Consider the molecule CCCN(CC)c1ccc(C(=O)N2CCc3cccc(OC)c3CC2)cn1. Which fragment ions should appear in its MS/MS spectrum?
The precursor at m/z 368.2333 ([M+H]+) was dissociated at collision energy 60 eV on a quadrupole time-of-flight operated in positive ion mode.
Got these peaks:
Peak	m/z (Th)	abundance	Annotation
1	78.0338	7	C5H4N+
2	93.0450	13	C5H5N2+
3	94.0654	8
4	106.0289	7	C6H4NO+
5	121.0400	31	C6H5N2O+
6	121.0765	8	C7H9N2+
7	122.0843	8	C7H10N2+
8	123.0559	10
9	149.0716	100	C8H9N2O+
10	150.0695	21
11	151.0856	18	C8H11N2O+
12	163.0874	37	C9H11N2O+
13	178.0982	31	C9H12N3O+
14	191.1186	7	C11H15N2O+
15	192.1143	7	C10H14N3O+
16	220.1448	11	C12H18N3O+
Collision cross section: 193.6
